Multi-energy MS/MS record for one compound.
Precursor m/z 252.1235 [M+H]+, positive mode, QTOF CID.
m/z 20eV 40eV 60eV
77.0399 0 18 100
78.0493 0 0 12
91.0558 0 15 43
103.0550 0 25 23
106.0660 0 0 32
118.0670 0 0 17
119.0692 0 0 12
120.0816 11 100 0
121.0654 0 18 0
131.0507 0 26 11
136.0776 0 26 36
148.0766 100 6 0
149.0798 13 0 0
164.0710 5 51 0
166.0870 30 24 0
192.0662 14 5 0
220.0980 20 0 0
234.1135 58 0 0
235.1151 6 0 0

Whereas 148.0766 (C9H10NO+) is the most intense fragment under gentle conditions, 77.0399 (C6H5+) prevails under harsh ones.
{"formula": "C13H17NO4", "name": "5-(3-methoxypropanamido)-2,4-dimethylbenzoic acid", "smiles": "COCCC(=O)Nc1cc(C(=O)O)c(C)cc1C"}
